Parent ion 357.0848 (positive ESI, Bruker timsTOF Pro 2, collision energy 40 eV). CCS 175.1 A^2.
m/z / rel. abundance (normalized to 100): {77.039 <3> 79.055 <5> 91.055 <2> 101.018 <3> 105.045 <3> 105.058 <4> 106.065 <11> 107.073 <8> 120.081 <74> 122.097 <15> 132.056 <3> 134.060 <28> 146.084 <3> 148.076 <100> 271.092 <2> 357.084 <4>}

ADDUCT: [M+H]+
FORMULA: C17H16N4OS2
SMILES: CN(C)c1cccc(C(=O)Nc2ccc(Sc3nncs3)cc2)c1
